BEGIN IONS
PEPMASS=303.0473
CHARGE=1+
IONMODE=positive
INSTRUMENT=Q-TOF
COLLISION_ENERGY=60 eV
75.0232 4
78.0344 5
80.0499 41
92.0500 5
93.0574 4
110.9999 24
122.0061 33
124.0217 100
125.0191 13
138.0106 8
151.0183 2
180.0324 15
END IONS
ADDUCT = [M+H]+
FORMULA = C14H11ClN4S
SMILES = Clc1cccc(-n2cnnc2SCc2ccccn2)c1
NAME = 2-({[4-(3-chlorophenyl)-4H-1,2,4-triazol-3-yl]sulfanyl}methyl)pyridine
